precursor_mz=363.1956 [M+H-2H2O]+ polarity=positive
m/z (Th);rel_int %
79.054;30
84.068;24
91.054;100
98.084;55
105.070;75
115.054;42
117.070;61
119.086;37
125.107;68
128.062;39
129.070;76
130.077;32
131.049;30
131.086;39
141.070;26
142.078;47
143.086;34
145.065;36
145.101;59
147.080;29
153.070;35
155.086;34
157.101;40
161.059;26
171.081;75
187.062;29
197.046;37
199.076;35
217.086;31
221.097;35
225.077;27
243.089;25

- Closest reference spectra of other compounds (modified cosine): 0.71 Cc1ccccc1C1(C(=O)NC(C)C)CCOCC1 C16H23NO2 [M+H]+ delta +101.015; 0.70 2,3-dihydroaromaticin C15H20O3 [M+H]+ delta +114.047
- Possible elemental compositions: C24H30O5 (+0.3 ppm), C10H24F6N10 (+1.2 ppm), C19H30F4O4 (+3.6 ppm), C17H27FN6O4 (+4.2 ppm); 36 CHNOPSFCl formulas within 5 ppm
- What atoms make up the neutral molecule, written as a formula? C24H30O5
- Formula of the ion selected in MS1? C24H27O3+
- Which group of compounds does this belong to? Fatty alcohols
- Name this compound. beraprost
- Assigned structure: CC#CCC(C)C(O)C=CC1C(O)CC2Oc3c(CCCC(=O)O)cccc3C21
- Which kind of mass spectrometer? Orbitrap ID-X
- Collision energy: 60% (normalized)
